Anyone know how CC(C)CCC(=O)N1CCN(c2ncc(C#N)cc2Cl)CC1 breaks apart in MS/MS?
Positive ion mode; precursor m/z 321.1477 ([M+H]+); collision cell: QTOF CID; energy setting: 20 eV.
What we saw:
strong (>30%): 223.0750 [C10H12ClN4+]
medium (5-30%): 81.0705 [C6H9+] 180.0331 [C8H7ClN3+] 321.1486 [C16H22ClN4O+]
weak (<5%): 99.0810 [C6H11O+]
CCS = 182.8
